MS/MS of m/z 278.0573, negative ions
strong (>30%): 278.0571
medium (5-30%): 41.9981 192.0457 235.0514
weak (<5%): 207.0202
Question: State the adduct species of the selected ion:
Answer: [M-H]-
Question: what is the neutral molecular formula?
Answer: C12H10FN3O4
Question: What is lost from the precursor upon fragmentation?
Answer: CHNO (isocyanic acid) to 235.0514
Question: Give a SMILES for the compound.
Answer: NC(=O)C1CC2(NC(=O)NC2=O)c2cc(F)ccc2O1
Question: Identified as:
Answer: Fidarestat
Question: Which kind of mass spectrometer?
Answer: Orbitrap ID-X
Question: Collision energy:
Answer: NCE 20
